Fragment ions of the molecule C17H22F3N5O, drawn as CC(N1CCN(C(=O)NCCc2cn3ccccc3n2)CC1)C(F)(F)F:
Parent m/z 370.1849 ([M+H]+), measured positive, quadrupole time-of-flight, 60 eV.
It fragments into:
	78.0347	0.06
	131.0611	0.05
	132.0690	0.42
	145.0767	1.00
	188.0827	0.36
CCS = 186.1
